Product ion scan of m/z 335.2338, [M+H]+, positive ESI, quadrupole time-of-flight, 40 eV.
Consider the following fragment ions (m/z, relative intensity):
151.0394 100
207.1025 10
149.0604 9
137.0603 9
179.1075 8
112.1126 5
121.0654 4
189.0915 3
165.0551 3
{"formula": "C19H30N2O3", "smiles": "COc1ccc(C(=O)NCC2CCN(C)CC2)c(OCC(C)C)c1", "name": "4-methoxy-N-[(1-methylpiperidin-4-yl)methyl]-2-(2-methylpropoxy)benzamide"}
